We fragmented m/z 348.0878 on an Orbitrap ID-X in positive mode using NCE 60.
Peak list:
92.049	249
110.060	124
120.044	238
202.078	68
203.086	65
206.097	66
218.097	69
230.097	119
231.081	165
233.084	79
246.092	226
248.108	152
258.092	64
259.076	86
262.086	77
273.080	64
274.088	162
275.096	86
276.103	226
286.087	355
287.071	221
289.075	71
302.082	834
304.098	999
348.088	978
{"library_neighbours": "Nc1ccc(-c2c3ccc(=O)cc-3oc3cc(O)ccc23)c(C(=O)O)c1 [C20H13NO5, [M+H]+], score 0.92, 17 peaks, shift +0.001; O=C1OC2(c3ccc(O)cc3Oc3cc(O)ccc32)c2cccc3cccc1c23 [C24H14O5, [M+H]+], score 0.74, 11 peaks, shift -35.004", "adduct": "[M+H]+", "neutral_mass": "347.0794", "formula": "C20H13NO5", "precursor_ion": "C20H14NO5+", "neutral_losses": "CO2 (carbon dioxide) to 304.098; CH2O2 (formic acid (or H2O + CO)) to 302.082", "rdbe": "15", "class": "Organoheterocyclic compounds > Benzopyrans > 1-benzopyrans", "smiles": "Nc1ccc2c(c1)C(=O)OC21c2ccc(O)cc2Oc2cc(O)ccc21", "name": "5-Aminofluorescein"}
